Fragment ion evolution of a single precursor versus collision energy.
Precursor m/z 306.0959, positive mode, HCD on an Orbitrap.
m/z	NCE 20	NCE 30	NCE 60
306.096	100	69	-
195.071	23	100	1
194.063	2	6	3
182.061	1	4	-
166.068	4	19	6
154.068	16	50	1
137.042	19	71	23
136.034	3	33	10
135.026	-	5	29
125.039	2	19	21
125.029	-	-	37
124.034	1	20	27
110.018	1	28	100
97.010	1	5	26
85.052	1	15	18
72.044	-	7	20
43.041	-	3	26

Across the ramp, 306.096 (C16H17FNO2S+) is the base peak at the low end and 110.018 (C6H6S+) at the high end.
PRECURSOR_TYPE: [M+H]+
List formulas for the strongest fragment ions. 195.071 C10H13NOS+; 166.068 C9H12NS+; 154.068 C8H12NS+; 137.042 C8H9S+; 136.034 C8H8S+; 135.026 C8H7S+; 125.039 C7H6FO+; 125.029 C6H7NS+
Proposed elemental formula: C16H16FNO2S
Compound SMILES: O=C(COc1ccc(F)cc1)N1CCC(c2ccsc2)C1
